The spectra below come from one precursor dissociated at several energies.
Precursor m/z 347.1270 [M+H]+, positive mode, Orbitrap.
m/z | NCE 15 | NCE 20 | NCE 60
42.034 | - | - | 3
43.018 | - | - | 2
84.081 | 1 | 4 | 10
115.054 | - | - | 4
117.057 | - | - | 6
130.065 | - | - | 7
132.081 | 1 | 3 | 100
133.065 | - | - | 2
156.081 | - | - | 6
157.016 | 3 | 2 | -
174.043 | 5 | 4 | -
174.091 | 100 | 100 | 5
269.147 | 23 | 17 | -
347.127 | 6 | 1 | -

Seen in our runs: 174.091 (C11H12NO+) tops the low-energy scan, 132.081 (C9H10N+) tops the high-energy scan.
Q: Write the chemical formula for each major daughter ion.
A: 174.091 C11H12NO+, 132.081 C9H10N+, 84.081 C5H10N+
Q: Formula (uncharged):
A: C17H19ClN4O2
Q: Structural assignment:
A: CC(=O)N1CCC(NC(=O)CCn2cc(Cl)cn2)c2ccccc21
